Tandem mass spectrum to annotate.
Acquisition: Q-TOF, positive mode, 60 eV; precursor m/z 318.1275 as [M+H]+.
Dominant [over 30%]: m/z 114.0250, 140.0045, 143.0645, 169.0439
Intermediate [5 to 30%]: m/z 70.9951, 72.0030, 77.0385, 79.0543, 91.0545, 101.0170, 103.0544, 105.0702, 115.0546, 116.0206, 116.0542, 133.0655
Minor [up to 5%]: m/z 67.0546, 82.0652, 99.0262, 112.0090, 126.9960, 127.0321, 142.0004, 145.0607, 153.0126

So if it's [M+H]+, the molecule itself is 318.1275 - 1.0073 = 317.1202 Da.
Considering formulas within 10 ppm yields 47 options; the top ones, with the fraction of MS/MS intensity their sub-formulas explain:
C16H19N3O2S +1.3 ppm, 97%
C13H20FN3O3S -2.3 ppm, 98%
C11H20ClN7S +4.0 ppm, 97%
Tied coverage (C16H19N3O2S / C13H20FN3O3S). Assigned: C16H19N3O2S | +1.3 ppm | RDBE 9
Observed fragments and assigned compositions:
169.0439 C7H9N2OS+, loss of C9H11NO
143.0645 C6H11N2S+, loss of C10H9NO2
140.0045 C5H4N2OS+, loss of C11H16NO
114.0250 C4H6N2S+, loss of C12H14NO2
105.0702 C8H9+, loss of C8H11N3O2S
The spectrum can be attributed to 1-[(1S,2R)-2-hydroxy-2,3-dihydro-1H-inden-1-yl]-3-(4-propyl-1,3-thiazol-2-yl)urea, C16H19N3O2S, CCCc1csc(NC(=O)NC2c3ccccc3CC2O)n1.
